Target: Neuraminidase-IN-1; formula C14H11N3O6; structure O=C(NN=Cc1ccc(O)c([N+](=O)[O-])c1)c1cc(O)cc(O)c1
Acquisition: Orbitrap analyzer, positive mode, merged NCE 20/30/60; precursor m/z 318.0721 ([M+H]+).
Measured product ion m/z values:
strong (>30%): 127.0388 137.0233 165.0296
medium (5-30%): 81.0332 91.0176 92.0254 119.0364 134.0233 136.0392 318.0732
weak (<5%): 63.0229 111.0439 208.0361
